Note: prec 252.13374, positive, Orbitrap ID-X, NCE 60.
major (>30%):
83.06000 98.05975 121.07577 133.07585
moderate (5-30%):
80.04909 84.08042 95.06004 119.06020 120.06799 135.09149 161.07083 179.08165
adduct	[M+H]+
fragments	161.07083 C9H9N2O+; 135.09149 C8H11N2+; 133.07585 C8H9N2+; 121.07577 C7H9N2+; 120.06799 C7H8N2+; 98.05975 C5H8NO+; 83.06000 C4H7N2+; 80.04909 C5H6N+
diagnostic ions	84.08042 = tetrahydropyridinium (piperidine type)
formula	C12H17N3O3
rdbe	6
smiles	CCN1C(=O)CCC(C(=O)O)C1c1nccn1C
